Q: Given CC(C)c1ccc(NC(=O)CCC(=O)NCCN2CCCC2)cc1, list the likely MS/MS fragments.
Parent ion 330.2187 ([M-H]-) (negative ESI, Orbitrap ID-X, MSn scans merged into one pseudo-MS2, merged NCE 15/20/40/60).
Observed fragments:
195.113,"100" [C10H15N2O2-]
167.119,"27" [C9H15N2O-]
134.097,"32" [C9H12N-]
118.066,"2" [C8H8N-]
96.045,"3" [C5H6NO-]
70.030,"4" [C3H4NO-]
55.019,"8" [C3H3O-]
41.998,"4" [CNO-]
